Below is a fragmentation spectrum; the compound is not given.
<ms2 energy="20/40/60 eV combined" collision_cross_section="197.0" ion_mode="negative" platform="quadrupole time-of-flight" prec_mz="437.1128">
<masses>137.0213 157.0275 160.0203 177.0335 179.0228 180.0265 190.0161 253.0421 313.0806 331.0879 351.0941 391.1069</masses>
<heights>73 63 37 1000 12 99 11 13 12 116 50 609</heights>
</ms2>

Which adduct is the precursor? [M+HCOO]-
Formula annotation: C20H16F4N2O2
Identify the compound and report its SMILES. O=C(Cc1ccc(F)cc1C(F)(F)F)NCCc1coc(-c2ccccc2)n1
